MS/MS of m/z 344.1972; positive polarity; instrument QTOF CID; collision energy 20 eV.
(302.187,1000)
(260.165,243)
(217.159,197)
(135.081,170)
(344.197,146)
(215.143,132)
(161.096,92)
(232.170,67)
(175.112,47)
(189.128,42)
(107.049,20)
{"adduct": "[M+H]+", "candidate_formulas": "C10H27FN7O3P (+0.6 ppm), C19H25N3O3 (+1.0 ppm), C15H29F3NO2P (+3.3 ppm), C19H25F4N (-7.0 ppm); 38 CHNOPSFCl formulas within 10 ppm", "formula": "C19H25N3O3", "precursor_ion": "C19H26N3O3+", "fragments": "302.187 C17H24N3O2+; 260.165 C16H22NO2+; 232.170 C15H22NO+; 217.159 C15H21O+; 215.143 C15H19O+; 175.112 C12H15O+; 161.096 C11H13O+; 135.081 C9H11O+", "smiles": "CCOc1ccc(CCC2CCN(C(=O)c3noc(C)n3)CC2)cc1"}
